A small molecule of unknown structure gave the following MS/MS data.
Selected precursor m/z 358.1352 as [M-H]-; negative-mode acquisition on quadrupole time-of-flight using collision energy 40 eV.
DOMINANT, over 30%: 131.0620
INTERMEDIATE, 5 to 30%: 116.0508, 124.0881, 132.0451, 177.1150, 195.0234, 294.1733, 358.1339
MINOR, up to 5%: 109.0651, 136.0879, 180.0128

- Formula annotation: C17H21N5O2S
- Suggested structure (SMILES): Cc1cccc(S(=O)(=O)NC2CCc3nnc(C(C)C)n3C2)c1C#N
